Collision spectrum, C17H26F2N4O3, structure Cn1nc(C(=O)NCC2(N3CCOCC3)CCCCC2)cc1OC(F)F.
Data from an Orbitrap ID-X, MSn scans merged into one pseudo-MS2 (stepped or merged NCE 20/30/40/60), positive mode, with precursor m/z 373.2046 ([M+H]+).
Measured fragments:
40.018   73
42.034   107
52.018   63
54.034   34
55.054   72
67.054   82
68.013   540
88.075   35
95.085   172
125.035   1000
143.045   705
175.031   484
192.058   206
193.042   787
286.136   87
373.204   43
